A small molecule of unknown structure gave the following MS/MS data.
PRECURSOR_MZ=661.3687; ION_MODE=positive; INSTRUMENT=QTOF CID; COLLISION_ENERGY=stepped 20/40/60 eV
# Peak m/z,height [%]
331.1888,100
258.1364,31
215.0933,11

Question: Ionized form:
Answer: [2M+H]+
Question: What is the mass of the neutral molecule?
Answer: 330.1804
Question: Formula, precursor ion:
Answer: C32H45N12O4+
Question: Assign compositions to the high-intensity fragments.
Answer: 331.1888 C16H23N6O2+; 258.1364 C13H16N5O+; 215.0933 C11H11N4O+
Question: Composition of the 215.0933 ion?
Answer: C11H11N4O+
Question: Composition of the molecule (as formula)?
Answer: C16H22N6O2
Question: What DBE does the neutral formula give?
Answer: 9
Question: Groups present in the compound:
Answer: amide; tertiary amine; pyridine; piperidine
Question: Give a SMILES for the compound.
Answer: CN(C)C(=O)CN1CCC(NC(=O)c2ccc3nncn3c2)CC1
